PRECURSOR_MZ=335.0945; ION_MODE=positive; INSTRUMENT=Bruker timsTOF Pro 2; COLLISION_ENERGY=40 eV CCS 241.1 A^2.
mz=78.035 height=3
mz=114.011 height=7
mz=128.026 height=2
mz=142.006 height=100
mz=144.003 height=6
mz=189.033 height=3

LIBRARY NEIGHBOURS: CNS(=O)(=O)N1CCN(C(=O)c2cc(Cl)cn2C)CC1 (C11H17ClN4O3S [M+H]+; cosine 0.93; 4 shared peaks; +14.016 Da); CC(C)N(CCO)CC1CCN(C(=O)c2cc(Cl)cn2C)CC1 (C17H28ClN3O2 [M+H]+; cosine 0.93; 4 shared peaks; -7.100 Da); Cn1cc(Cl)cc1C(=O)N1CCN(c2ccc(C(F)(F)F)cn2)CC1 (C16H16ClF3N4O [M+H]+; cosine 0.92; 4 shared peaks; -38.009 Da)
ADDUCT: [M+H]+
CANDIDATE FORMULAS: C12H19ClN4O3S (+1.7 ppm), C13H17F2N2O4P (-6.5 ppm), C13H18O10 (-8.3 ppm), C13H9F3N8 (-9.0 ppm); 95 CHNOPSFCl formulas within 10 ppm
FORMULA: C12H19ClN4O3S
FRAGMENTS: 142.006 C6H5ClNO+, 114.011 C5H5ClN+, 78.035 C5H4N+
SMILES: CNS(=O)(=O)NC1CCN(C(=O)c2cc(Cl)cn2C)CC1
